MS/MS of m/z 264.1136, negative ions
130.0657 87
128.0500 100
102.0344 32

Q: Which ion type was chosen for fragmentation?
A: [M-H]-
Q: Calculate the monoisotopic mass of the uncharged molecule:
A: 265.1215
Q: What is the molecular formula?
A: C16H15N3O
Q: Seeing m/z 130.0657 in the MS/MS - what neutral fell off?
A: C7H6N2O
Q: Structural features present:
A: amide, nitrile, benzene ring, pyridine
Q: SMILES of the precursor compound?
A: Cc1ccncc1NC(=O)C(C)c1cccc(C#N)c1
Q: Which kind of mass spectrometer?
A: Orbitrap ID-X
Q: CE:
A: NCE 60%
